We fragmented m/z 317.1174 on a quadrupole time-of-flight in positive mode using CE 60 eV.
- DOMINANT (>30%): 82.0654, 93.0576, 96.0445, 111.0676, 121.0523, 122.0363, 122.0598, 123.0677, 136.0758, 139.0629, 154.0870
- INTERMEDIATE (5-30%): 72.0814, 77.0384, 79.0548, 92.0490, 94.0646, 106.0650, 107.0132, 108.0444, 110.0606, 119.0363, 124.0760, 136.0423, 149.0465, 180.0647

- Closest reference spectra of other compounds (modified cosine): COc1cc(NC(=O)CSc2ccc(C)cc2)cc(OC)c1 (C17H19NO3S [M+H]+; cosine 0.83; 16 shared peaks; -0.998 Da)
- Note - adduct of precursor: [M+H]+
- What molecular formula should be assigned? C13H20N2O5S
- Please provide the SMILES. CCS(=O)(=O)N(C)CC(=O)Nc1cc(OC)cc(OC)c1
